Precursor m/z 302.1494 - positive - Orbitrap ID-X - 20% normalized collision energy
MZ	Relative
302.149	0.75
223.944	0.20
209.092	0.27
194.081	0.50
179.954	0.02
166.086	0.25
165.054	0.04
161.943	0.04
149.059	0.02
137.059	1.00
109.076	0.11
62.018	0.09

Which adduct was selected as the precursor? [M+H]+. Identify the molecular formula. C16H19N3O3. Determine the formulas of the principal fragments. 209.092 C10H13N2O3+; 194.081 C10H12NO3+; 166.086 C9H12NO2+; 137.059 C8H9O2+; 109.076 C6H9N2+. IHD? 9. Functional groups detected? amide, methoxy, secondary amine, benzene ring, pyridine. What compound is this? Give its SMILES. COc1cccc(CNCc2cccnc2)c1OCC(N)=O. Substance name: 2-(2-methoxy-6-{[(pyridin-3-ylmethyl)amino]methyl}phenoxy)acetamide.
